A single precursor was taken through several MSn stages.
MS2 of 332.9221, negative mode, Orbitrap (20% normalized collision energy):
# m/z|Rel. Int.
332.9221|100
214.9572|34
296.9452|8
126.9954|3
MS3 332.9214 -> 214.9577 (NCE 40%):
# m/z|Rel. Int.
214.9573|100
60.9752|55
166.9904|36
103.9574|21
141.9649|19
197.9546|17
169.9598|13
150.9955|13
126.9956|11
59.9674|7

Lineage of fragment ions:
C12H7Cl2O3S2- -(C4H3ClS)-> C8H4ClO3S-
ADDUCT	[M-H]-
FORMULA	C12H8Cl2O3S2
SMILES	O=C(CS(=O)(=O)c1ccc(Cl)cc1)c1ccc(Cl)s1
